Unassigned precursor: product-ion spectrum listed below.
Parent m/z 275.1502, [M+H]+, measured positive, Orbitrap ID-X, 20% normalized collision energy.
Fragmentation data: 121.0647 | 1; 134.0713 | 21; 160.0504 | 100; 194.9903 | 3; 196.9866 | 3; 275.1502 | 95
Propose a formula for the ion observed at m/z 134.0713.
C7H8N3+
Formula:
C14H18N4O2
RDB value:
8
Canonical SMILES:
N(C(=O)Nc1ccn2ccnc2c1)C1(C)CCCOC1
